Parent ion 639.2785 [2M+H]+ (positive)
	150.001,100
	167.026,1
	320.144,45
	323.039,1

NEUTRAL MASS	319.1354
FORMULA	C16H21N3O2S
RDBE	8
GROUPS	amide, lactam, thiophene
SMILES	c1cc2sc(C(=O)NC3CCC(=O)NC3C(C)(C)C)cc2[nH]1
NAME	N-[(2S,3R)-2-tert-butyl-6-oxopiperidin-3-yl]-4H-thieno[3,2-b]pyrrole-2-carboxamide
INSTRUMENT	Bruker timsTOF Pro 2
COLLISION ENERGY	40 eV
CCS	238.4
